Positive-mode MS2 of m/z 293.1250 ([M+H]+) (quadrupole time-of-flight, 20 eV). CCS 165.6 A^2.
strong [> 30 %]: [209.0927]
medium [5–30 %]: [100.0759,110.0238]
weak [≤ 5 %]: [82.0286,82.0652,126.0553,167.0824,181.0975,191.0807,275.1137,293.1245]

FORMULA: C13H16N4O4
GROUPS: amide, morpholine
SMILES: C(=O)(c1cc(C)no1)N1CCOC(C)C1c1nc(C)no1
